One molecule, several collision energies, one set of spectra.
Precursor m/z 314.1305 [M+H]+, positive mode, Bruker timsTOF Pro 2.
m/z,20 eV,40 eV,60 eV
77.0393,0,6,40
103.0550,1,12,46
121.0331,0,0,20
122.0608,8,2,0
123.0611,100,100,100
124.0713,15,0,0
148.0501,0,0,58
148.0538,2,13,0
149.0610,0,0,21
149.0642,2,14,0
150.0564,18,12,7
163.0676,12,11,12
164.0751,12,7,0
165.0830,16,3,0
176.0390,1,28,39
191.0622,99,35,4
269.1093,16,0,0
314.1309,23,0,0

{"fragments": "191.0622 C10H8FN2O+, 176.0390 C9H5FN2O+, 165.0830 C9H10FN2+, 164.0751 C9H9FN2+, 163.0676 C9H8FN2+, 148.0501 C7H6N3O+, 123.0611 C8H8F+", "formula": "C17H16FN3O2", "smiles": "Cc1cc(F)ccc1Cc1noc(-c2noc3c2CCCC3)n1"}
